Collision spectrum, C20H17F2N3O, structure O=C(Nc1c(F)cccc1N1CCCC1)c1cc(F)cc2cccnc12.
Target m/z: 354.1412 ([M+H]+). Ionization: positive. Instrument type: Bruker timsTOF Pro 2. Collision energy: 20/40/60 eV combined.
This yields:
126.034 7
146.041 51
154.040 3
160.056 17
174.035 100
176.051 13
179.098 4
336.131 5
354.142 62
CCS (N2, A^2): 177.4
